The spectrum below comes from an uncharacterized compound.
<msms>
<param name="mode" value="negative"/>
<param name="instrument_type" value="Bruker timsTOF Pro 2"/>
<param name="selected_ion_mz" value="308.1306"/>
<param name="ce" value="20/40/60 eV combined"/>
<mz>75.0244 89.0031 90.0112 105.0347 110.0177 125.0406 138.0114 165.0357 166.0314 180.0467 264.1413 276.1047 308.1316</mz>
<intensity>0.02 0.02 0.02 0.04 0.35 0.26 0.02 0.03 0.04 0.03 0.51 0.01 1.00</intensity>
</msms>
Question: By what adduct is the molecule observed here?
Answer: [M-H]-
Question: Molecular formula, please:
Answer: C16H20FNO4
Question: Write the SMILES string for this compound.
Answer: COc1ccc(C(=O)N2CCCCC2CCC(=O)O)cc1F
Question: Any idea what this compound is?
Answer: 3-[1-(3-fluoro-4-methoxybenzoyl)piperidin-2-yl]propanoic acid
